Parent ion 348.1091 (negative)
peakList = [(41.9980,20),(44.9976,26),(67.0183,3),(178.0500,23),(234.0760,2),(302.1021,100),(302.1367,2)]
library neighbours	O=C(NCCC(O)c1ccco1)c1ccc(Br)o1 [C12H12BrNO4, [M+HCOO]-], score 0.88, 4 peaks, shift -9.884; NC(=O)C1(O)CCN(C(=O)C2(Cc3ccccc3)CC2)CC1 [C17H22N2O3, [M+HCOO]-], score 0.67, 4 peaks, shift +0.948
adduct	[M+HCOO]-
candidate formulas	C8H19ClFN5O4 (-0.2 ppm), C16H17NO5 (+0.7 ppm), C8H21N3O7S (+2.9 ppm), C13H18FNO6 (-3.0 ppm); 18 CHNOPSFCl formulas within 5 ppm
formula	C16H17NO5
diagnostic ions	41.9980 = cyanate
groups	ester, amide, alcohol, methoxy, benzene ring, furan
smiles	COC(=O)c1ccc(C(=O)NCCC(O)c2ccco2)cc1
instrument	Orbitrap ID-X
collision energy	stepped or merged NCE 15/20/60
